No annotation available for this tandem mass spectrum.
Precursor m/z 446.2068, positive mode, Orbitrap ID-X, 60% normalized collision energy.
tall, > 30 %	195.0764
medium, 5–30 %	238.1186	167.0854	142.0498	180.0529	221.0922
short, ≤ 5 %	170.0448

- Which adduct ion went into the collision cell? [M+H]+
- Best-matching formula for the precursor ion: C26H28N3O4+
- MolecularFormula: C26H27N3O4
- Present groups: amide; lactam; methoxy; benzene ring; pyridine
- Can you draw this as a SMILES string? COc1cn2c(cc1=O)C(=O)N(CCNC(=O)CC(c1ccccc1)c1ccccc1)CC2
